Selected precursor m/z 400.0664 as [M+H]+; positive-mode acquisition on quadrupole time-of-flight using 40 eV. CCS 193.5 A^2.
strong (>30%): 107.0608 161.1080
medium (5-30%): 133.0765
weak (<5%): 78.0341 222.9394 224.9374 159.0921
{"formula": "C19H18BrN3O2", "smiles": "c1cc(Br)cc2cc(C(=O)NC3CCN(c4ccccn4)CC3)oc12"}
